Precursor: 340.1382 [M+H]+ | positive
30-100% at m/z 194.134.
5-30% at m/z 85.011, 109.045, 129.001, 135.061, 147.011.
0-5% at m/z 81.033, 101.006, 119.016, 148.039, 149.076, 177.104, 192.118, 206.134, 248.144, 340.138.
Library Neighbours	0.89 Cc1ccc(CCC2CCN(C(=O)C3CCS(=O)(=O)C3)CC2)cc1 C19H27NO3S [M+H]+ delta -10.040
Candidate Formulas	C17H22FNO3S (+1.4 ppm), C12H22F5NO2S (+5.3 ppm), C12H25N3O4S2 (+6.7 ppm), C11H22ClF4N3O2 (-8.1 ppm); 51 CHNOPSFCl formulas within 10 ppm
Formula	C17H22FNO3S
Diagnostic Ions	109.045 = fluorobenzyl
Groups	amide, sulfone, benzene ring, piperidine, aryl fluoride
Smiles	C(c1cccc(F)c1)C1CCN(C(=O)C2CCS(=O)(=O)C2)CC1
Instrument	Bruker timsTOF Pro 2
Collision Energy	40 eV
Ccs	183.2
